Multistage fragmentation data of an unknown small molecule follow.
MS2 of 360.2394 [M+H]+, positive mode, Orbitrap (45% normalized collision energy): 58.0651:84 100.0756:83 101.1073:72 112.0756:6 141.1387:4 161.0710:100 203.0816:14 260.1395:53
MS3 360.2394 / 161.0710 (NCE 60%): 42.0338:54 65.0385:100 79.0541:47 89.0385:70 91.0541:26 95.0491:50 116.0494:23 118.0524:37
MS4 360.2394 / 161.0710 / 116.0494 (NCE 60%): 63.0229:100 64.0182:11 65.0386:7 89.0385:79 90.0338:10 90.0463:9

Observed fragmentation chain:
C19H30N5O2+, minus C10H21N3O gives C9H9N2O+, minus CH3NO gives C8H6N+
Based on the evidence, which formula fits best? C19H29N5O2. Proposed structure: N#Cc1c(C)c(CCC(=O)NCC(C)N2CCN(C)CC2)c(C)[nH]c1=O.
